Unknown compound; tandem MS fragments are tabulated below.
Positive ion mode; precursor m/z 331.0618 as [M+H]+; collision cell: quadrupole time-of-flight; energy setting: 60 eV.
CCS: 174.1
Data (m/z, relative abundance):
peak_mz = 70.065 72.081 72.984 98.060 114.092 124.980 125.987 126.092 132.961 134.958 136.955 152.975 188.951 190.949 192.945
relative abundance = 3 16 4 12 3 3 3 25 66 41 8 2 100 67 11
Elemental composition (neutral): C14H16Cl2N2O3
Structure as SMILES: N1(C(=O)CCNC(=O)c2ccc(Cl)c(Cl)c2O)CCCC1
